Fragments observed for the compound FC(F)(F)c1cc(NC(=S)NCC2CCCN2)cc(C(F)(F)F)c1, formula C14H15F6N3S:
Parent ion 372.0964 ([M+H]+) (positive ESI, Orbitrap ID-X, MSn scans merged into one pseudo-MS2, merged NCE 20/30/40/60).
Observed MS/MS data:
41.039:27 (C3H5+)
42.034:49 (C2H4N+)
44.979:38 (CHS+)
46.995:42 (CH3S+)
55.054:156 (C4H7+)
56.049:329 (C3H6N+)
58.995:64 (C2H3S+)
67.054:88 (C5H7+)
82.065:24 (C5H8N+)
84.080:1000 (C5H10N+)
101.042:205
101.107:699 (C5H13N2+)
143.064:257 (C6H11N2S+)
271.997:23 (C9H4F6NS+)
355.069:26 (C14H13F6N2S+)
372.096:926 (C14H16F6N3S+)
